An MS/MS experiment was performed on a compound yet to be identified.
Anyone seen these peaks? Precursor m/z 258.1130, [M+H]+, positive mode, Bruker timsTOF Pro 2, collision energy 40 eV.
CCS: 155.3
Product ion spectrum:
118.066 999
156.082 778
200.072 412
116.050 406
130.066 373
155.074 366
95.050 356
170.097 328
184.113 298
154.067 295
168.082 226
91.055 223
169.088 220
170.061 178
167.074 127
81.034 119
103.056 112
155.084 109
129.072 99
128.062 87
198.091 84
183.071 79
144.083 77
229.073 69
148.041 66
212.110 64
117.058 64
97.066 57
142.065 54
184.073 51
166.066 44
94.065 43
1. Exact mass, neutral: 257.1052
2. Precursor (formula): C15H16NO3+
3. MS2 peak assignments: 200.072 C12H10NO2+; 156.082 C11H10N+; 130.066 C9H8N+; 118.066 C8H8N+; 116.050 C8H6N+
4. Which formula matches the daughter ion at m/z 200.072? C12H10NO2+
5. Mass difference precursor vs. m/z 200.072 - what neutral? C3H6O
6. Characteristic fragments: 91.055 = benzyl/tropylium
7. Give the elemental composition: C15H15NO3
8. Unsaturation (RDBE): 9
9. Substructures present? carboxylic acid, amide, benzene ring
10. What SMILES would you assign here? O=C(O)C1CN(C(=O)C2CC23CC3)c2ccccc21
